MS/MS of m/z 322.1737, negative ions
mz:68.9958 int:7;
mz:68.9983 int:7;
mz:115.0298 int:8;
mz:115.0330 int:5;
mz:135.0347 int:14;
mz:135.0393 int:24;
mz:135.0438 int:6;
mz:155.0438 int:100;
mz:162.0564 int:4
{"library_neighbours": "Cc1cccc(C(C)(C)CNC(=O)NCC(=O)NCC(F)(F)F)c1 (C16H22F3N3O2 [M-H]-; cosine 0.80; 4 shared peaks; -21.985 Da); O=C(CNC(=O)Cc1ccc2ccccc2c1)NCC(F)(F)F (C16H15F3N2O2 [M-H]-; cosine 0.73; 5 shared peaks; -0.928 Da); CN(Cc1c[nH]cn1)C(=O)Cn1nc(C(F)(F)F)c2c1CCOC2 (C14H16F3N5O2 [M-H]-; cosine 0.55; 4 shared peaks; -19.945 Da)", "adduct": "[M-H]-", "neutral_mass": "323.1821", "formula": "C14H24F3N3O2", "fragments": "155.0438 C4H6F3N2O-; 135.0393 C4H5F2N2O-; 68.9958 CF3-", "smiles": "CC(CC(=O)N1CCCCCC1)NCC(=O)NCC(F)(F)F", "instrument": "Bruker timsTOF Pro 2", "collision_energy": "40 eV", "ccs": "171.7"}
